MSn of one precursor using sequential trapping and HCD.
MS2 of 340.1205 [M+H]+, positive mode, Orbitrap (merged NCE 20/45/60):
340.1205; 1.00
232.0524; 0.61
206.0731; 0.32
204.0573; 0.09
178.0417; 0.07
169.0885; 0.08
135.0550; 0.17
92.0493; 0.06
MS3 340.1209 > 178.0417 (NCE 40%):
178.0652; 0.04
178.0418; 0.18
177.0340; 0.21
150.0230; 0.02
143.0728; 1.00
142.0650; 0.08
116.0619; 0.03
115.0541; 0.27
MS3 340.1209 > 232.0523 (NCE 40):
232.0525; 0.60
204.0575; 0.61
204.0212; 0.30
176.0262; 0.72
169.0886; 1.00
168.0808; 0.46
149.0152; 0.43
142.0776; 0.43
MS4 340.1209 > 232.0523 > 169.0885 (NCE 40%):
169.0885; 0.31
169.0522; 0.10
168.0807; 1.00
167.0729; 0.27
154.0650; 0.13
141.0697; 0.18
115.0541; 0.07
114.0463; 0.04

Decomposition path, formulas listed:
C19H19ClN3O+ -(C9H10N2O)-> C10H9ClN+
C19H19ClN3O+ -(C6H8N2)-> C13H11ClNO+ -(CClO)-> C12H11N+
Question: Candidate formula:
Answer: C19H18ClN3O
Question: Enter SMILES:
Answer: CCn1cc(-c2ccc(Cl)cc2)cc1C(=O)NCc1cccnc1
Question: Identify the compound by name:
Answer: 4-(4-CHLOROPHENYL)-1-ETHYL-N-[(PYRIDIN-3-YL)METHYL]-1H-PYRROLE-2-CARBOXAMIDE
